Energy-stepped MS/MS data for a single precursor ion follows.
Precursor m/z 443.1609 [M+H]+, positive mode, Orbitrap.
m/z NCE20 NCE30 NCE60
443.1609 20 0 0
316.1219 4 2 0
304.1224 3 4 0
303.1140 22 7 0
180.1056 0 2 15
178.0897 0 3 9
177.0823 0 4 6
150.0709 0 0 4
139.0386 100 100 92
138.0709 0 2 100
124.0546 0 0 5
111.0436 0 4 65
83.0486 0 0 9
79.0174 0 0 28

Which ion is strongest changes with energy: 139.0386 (C7H7O3+) at the low end, 138.0709 (C8H9FN+) at the high end.
formula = C23H23FN2O6
smiles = COC(=O)c1ccc(COc2coc(CN3CCN(c4ccccc4F)CC3)cc2=O)o1
